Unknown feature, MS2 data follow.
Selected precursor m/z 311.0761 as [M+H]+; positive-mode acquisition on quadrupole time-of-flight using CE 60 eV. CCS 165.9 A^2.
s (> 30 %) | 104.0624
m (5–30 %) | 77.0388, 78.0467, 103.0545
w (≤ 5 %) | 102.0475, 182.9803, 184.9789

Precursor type [M+H]+; M(neutral) = 311.0761 - 1.0073 = 310.0688 Da.
The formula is C14H19BrN2O (+2.4 ppm, RDBE 6).
With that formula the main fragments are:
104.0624 C8H8+, loss of C6H12BrN2O
103.0545 C8H7+, loss of C6H13BrN2O
78.0467 C6H6+, loss of C8H14BrN2O
77.0388 C6H5+, loss of C8H15BrN2O; phenyl
For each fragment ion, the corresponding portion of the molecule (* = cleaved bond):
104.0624 *c1ccc(C(*)C)cc1
103.0545 *c1ccc(C(*)C)cc1
78.0467 *c1ccc(*)cc1
77.0388 *c1ccc(*)cc1
What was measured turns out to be CC(NC(=O)NC1CCCC1)c1ccc(Br)cc1, i.e. C14H19BrN2O.
